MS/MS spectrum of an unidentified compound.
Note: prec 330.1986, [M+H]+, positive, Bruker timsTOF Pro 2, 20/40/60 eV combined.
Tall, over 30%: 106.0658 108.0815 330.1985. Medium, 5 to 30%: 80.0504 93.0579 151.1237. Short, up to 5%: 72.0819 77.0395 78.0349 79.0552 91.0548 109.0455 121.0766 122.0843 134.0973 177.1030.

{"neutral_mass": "329.1903", "precursor_ion": "C19H25FN3O+", "diagnostic_ions": "109.0455 = fluorobenzyl, 91.0548 = benzyl/tropylium", "formula": "C19H24FN3O", "rdbe": "9", "smiles": "CCN(C(=O)NC(C)Cc1ccccc1F)C(C)c1cccnc1", "name": "3-ethyl-1-[1-(2-fluorophenyl)propan-2-yl]-3-[1-(pyridin-3-yl)ethyl]urea"}
